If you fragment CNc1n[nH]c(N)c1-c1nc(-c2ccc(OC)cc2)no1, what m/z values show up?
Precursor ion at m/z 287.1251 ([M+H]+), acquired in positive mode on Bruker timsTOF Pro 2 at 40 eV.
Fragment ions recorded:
strong (>30%): 137.046 139.062
medium (5-30%): 111.067 [C4H7N4+] 124.038 125.046
weak (<5%): 83.061 84.032 94.041 [C4H4N3+] 134.061 147.031 [C6H3N4O+] 164.058 [C6H6N5O+] 270.100 [C13H12N5O2+]
